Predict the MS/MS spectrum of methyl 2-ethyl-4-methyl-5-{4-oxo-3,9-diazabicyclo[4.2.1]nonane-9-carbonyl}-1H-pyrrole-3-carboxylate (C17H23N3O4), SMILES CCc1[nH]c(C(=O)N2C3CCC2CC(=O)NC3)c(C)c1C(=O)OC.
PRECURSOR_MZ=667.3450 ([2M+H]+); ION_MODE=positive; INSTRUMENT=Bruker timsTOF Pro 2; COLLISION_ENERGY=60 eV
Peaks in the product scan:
**over 30%** 194.082 [C10H12NO3+]
**5 to 30%** 123.092 [C7H11N2+],141.103 [C7H13N2O+],302.148 [C16H20N3O3+]
**up to 5%** 99.092 [C5H11N2+],125.072 [C6H9N2O+],162.056 [C9H8NO2+]
CCS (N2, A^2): 236.7
